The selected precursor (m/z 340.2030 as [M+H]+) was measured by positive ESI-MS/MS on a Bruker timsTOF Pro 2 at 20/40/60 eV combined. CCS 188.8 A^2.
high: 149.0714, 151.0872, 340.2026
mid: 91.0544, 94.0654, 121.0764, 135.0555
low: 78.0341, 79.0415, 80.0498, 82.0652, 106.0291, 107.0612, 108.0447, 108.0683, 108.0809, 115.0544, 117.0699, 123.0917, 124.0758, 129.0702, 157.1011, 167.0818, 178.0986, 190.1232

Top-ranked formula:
C20H25N3O2
Report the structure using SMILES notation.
c1cccc(C2CCN(C(=O)c3ccc(N(C)C)nc3)CC2CO)c1
Putative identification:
[(3R,4R)-1-[6-(dimethylamino)pyridine-3-carbonyl]-4-phenylpiperidin-3-yl]methanol
